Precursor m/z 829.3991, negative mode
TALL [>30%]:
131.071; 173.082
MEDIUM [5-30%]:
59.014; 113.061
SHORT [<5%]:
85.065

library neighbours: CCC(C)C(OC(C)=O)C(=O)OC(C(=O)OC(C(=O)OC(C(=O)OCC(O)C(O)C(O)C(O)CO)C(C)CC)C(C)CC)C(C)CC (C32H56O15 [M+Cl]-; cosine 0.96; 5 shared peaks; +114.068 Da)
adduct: [M+Cl]-
formula: C38H66O17
class: Organic acids and derivatives > Carboxylic acids and derivatives > Hexacarboxylic acids and derivatives
smiles: C(OC(=O)C(OC(=O)C(OC(C)=O)C(C)CC)C(C)CC)(C(=O)OC(C(=O)OC(C(=O)OCC(O)C(O)C(O)C(O)CO)C(C)CC)C(C)CC)C(C)CC
instrument: Orbitrap ID-X
collision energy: NCE 60
